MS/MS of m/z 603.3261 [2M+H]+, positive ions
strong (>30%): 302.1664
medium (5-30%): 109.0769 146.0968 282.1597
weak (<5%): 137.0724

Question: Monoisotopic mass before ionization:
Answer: 301.1590
Question: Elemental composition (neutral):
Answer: C17H20FN3O
Question: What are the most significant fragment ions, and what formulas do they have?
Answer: 302.1664 C17H21FN3O+, 282.1597 C17H20N3O+, 146.0968 C10H12N+
Question: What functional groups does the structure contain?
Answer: amide, benzene ring, pyrrolidine, pyrazole
Question: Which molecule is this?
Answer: 2-(3,5-dimethyl-1H-pyrazol-4-yl)-1-(3-fluoro-3-phenylpyrrolidin-1-yl)ethan-1-one
Question: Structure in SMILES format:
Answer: Cc1n[nH]c(C)c1CC(=O)N1CCC(F)(c2ccccc2)C1
Question: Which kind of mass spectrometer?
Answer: Bruker timsTOF Pro 2
Question: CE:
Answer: 20/40/60 eV combined
Question: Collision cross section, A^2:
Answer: 264.7
